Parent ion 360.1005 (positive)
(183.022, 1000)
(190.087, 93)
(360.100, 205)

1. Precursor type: [M+H]+
2. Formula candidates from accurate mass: C19H18ClNO4 (+2.2 ppm), C10H14FN9O3S (+2.2 ppm), C11H23Cl2N5O2S (-4.8 ppm), C9H17Cl2F2N9 (-5.5 ppm), C22H14FNO3 (-7.1 ppm); 107 CHNOPSFCl formulas within 10 ppm
3. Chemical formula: C19H18ClNO4
4. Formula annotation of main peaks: 190.087 C11H12NO2+, 183.022 C9H8ClO2+
5. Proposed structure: O=C1C2C3C=CC(CC3)C2C(=O)N1Cc1cc2c(cc1Cl)OCCO2
6. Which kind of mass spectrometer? Bruker timsTOF Pro 2
7. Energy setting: 20 eV
8. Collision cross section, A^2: 176.6
